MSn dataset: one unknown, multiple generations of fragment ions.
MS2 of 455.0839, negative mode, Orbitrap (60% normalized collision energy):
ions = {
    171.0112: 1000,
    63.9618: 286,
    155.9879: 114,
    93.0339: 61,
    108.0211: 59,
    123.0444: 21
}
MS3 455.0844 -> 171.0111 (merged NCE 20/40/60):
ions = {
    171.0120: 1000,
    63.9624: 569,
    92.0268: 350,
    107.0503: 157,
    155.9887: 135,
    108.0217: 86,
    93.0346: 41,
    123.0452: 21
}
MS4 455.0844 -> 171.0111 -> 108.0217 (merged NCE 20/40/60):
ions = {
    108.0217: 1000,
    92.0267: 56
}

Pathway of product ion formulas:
C23H20ClN2O4S- -(C16H13ClN2O)-> C7H7O3S-
1. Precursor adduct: [M-H]-
2. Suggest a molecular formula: C23H21ClN2O4S
3. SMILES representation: c1cccc(Cl)c1C(=O)Nc1ccc2c(c1)CCCN2S(=O)(=O)c1ccc(OC)cc1
